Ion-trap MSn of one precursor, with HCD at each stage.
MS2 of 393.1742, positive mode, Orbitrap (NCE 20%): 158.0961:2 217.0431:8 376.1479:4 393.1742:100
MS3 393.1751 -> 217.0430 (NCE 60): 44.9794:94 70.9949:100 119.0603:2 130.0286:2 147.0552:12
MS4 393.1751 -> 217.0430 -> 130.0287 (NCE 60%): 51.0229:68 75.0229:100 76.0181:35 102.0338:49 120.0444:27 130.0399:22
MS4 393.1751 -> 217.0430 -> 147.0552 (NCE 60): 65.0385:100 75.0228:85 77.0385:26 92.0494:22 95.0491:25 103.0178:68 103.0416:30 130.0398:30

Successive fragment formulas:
C22H25N4OS+ -(C11H16N2)-> C11H9N2OS+
Q: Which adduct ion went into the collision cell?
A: [M+H]+
Q: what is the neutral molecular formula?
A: C22H24N4OS
Q: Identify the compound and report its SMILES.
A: NCC1CN(Cc2csc(-c3ccc(C(N)=O)cc3)n2)CC1c1ccccc1
